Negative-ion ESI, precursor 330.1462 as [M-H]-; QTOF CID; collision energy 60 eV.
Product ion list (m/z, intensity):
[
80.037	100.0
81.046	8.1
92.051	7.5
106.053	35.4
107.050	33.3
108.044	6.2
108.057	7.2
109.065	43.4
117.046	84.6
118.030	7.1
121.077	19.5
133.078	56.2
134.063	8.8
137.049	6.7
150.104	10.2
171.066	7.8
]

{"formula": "C17H21N3O4", "groups": "carboxylic acid, amide, piperidine, furan, pyrazole", "smiles": "Cc1oc(C)c(C(=O)N2CCCCC2c2[nH]ncc2C(=O)O)c1C", "name": "5-[1-(2,4,5-trimethylfuran-3-carbonyl)piperidin-2-yl]-1H-pyrazole-4-carboxylic acid"}
